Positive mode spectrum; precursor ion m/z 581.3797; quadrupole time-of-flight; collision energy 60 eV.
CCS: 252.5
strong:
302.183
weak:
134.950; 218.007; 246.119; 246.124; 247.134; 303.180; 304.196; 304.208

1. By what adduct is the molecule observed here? [2M+Na]+
2. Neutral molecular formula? C15H25N3O2
3. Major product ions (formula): 246.124 C13H16N3O2+
4. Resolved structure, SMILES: Cc1c(C(=O)NC2COCC2(C)C)cnn1C(C)(C)C
